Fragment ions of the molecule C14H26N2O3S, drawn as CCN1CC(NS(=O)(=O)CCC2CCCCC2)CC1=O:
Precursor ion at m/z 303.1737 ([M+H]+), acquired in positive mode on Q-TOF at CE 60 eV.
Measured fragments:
Large (over 30%)	84.0451 [C4H6NO+] / 112.0766 [C6H10NO+]
Medium (5 to 30%)	83.0371 [C4H5NO+] / 84.0811 [C5H10N+] / 87.0920 [C4H11N2+]
Small (up to 5%)	71.0612 [C3H7N2+] / 86.0843 [C4H10N2+] / 94.0658 [C6H8N+] / 95.0497 [C6H7O+]
